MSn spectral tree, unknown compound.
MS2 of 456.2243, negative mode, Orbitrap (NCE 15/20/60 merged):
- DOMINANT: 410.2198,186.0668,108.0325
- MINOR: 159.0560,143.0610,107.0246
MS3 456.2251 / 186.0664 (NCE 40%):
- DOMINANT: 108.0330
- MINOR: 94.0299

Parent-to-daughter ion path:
C23H30N5O5-, minus C13H22N2O4 gives C10H8N3O-
Q: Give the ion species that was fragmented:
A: [M+HCOO]-
Q: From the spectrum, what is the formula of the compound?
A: C22H29N5O3
Q: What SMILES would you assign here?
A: CCC(CC)C(=O)N1CCC(NC(=O)Nc2ccc(Oc3cccnc3)nc2)CC1
